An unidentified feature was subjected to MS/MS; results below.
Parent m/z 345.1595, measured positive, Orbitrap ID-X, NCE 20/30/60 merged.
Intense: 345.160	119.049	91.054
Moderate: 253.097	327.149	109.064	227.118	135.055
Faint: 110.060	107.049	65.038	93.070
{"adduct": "[M+H]+", "neutral_losses": "C7H8 (toluene) to 253.097", "formula": "C22H20N2O2", "smiles": "Cc1ccccc1C(=O)Nc1cccc(NC(=O)Cc2ccccc2)c1"}
